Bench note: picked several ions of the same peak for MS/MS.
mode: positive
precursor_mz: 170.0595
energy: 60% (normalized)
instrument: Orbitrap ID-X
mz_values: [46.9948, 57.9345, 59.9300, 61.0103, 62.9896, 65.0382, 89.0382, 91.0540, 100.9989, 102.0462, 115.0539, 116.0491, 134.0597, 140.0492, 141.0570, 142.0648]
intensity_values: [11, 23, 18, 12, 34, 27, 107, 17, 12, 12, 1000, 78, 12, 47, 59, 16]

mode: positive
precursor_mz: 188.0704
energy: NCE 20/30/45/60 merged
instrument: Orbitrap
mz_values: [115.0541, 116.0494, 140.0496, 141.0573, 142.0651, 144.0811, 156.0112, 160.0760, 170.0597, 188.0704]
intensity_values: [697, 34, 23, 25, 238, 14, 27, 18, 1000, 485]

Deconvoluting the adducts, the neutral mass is 187.0628 from 170.0595 as [M+H-H2O]+; 187.0631 from 188.0704 as [M+H]+.
Proposed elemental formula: C11H9NO2. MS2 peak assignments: from the [M+H-H2O]+ precursor, 141.0570 C10H7N+; 140.0492 C10H6N+. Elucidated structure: Cc1ccc2cccc(C(=O)O)c2n1.
